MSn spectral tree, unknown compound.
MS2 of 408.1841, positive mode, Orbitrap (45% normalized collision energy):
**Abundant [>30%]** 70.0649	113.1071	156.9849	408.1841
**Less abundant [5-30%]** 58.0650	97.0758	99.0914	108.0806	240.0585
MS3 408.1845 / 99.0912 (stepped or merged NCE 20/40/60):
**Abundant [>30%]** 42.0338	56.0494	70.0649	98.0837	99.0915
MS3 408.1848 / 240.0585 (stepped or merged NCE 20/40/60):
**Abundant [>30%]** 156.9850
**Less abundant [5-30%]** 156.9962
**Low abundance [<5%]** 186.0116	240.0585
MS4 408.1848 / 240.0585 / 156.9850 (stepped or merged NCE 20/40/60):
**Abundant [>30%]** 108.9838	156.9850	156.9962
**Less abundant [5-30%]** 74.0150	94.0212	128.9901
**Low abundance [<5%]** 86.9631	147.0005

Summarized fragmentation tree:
C21H28ClFN3O2+, minus C16H17ClFNO2 gives C5H11N2+
C21H28ClFN3O2+, minus C9H16N2O gives C12H12ClFNO+, minus C5H9N gives C7H3ClFO+
Question: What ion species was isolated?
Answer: [M+H]+
Question: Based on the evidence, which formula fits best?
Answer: C21H27ClFN3O2
Question: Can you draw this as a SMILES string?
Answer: c1(F)cccc(Cl)c1C(=O)N1CCC(OCC#CCN2CCN(C)CC2)CC1
